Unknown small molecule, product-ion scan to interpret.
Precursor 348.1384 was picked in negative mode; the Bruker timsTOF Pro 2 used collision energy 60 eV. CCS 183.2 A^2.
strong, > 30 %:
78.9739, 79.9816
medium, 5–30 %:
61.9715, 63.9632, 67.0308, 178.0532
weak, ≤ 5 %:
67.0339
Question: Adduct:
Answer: [M-H]-
Question: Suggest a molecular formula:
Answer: C17H23N3O3S
Question: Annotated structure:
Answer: O=S(=O)(CCC1CCOC1)NCc1ccccc1Cn1cccn1
Question: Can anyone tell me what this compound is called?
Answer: 2-(oxolan-3-yl)-N-({2-[(1H-pyrazol-1-yl)methyl]phenyl}methyl)ethane-1-sulfonamide
